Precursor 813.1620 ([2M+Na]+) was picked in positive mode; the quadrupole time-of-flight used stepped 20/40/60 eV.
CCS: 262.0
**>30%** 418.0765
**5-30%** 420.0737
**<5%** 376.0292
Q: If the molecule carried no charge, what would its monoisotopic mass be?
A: 395.0861
Q: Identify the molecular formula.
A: C18H21NO5S2
